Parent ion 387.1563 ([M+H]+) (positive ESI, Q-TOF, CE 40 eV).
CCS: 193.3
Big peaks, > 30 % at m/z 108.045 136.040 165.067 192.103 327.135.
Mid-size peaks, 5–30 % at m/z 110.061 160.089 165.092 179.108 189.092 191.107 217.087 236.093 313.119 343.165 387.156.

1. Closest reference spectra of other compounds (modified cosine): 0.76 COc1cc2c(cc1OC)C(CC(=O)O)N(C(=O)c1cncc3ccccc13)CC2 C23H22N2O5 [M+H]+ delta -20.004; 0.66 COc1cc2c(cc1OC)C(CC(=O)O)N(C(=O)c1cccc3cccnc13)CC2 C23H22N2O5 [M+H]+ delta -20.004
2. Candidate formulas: C11H24F2N8OS2 (+2.0 ppm), C26H20F2O (+2.1 ppm), C16H21F3N6S (-2.7 ppm), C20H22N2O6 (+3.2 ppm), C22H27O2PS (+5.4 ppm); 115 CHNOPSFCl formulas within 10 ppm
3. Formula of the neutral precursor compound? C20H22N2O6
4. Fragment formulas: 165.067 C8H9N2O2+, 136.040 C7H6NO2+, 108.045 C6H6NO+
5. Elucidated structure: COc1cc2c(cc1OC)C(CC(=O)O)N(C(=O)c1cccc(=O)n1C)CC2
